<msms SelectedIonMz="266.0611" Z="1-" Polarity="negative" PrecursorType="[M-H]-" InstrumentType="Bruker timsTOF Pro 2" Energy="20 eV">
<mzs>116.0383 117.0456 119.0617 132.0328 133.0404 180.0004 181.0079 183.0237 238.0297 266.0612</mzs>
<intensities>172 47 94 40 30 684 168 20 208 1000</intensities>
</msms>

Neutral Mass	267.0678
Fragments	238.0297 C9H8N3O3S-; 181.0079 C7H5N2O2S-; 180.0004 C7H4N2O2S-; 119.0617 C7H7N2-; 117.0456 C7H5N2-; 116.0383 C7H4N2-
Formula	C11H13N3O3S
Rdbe	7
Name	5-{[(3R)-3-hydroxypyrrolidin-1-yl]sulfonyl}-2-methylpyridine-3-carbonitrile
Smiles	Cc1ncc(S(=O)(=O)N2CCC(O)C2)cc1C#N
